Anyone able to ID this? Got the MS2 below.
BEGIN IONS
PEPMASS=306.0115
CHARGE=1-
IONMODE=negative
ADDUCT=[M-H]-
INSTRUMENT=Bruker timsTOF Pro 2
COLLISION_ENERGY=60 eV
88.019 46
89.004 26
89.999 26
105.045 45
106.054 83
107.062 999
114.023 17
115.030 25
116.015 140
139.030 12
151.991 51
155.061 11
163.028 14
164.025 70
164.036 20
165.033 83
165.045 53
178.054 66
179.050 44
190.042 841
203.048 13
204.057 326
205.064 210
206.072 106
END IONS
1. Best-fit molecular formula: C13H10ClN3O2S
2. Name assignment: 3-chloro-4-cyano-N-(2-methylpyridin-4-yl)benzene-1-sulfonamide
3. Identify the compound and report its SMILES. Cc1cc(NS(=O)(=O)c2ccc(C#N)c(Cl)c2)ccn1
